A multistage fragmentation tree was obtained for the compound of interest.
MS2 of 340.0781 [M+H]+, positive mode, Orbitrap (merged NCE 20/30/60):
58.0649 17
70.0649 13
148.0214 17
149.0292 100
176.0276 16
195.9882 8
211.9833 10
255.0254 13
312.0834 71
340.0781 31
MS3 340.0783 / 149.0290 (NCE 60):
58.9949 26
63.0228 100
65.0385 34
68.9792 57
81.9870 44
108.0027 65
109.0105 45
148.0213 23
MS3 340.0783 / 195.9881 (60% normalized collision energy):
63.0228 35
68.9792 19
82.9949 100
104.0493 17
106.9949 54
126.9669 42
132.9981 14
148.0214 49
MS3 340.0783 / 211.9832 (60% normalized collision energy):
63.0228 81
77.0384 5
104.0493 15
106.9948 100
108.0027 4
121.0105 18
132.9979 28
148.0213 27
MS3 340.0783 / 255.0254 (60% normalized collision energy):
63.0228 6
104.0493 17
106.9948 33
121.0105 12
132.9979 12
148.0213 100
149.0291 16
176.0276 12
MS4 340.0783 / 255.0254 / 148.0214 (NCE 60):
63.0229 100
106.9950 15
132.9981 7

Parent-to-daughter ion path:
C14H18N3O3S2+, minus C6H11N2O3S gives C8H7NS+
C14H18N3O3S2+, minus C6H12N2O2 gives C8H6NOS2+
C14H18N3O3S2+, minus C6H12N2O gives C8H6NO2S2+
C14H18N3O3S2+, minus C4H7NO gives C10H11N2O2S2+, minus C2H5NO2S gives C8H6NS+
Question: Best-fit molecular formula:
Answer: C14H17N3O3S2
Question: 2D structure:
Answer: CCC1C(=O)NCCN1S(=O)(=O)c1ccc2nc(C)sc2c1
